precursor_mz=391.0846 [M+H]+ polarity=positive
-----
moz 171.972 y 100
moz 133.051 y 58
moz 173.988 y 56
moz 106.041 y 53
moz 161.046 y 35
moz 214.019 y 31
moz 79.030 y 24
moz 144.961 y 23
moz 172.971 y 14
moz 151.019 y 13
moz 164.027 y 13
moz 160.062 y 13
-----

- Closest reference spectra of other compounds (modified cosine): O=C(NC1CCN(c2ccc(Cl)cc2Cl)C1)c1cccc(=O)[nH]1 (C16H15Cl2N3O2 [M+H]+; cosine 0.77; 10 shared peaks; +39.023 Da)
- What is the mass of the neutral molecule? 390.0763
- Formulas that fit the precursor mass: C17H16Cl2N6O (+2.7 ppm), C15H14N6O5S (+6.9 ppm), C12H18F3N2O7P (-7.8 ppm), C10H20ClF4N2O5P (+9.9 ppm); 204 CHNOPSFCl formulas within 10 ppm
- What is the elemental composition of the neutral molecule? C17H16Cl2N6O
- Deduced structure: O=C(Cc1nc2ncccn2n1)NC1CCN(c2ccc(Cl)cc2Cl)C1
- Instrument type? Bruker timsTOF Pro 2
- Which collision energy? 60 eV
- Collision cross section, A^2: 193.3
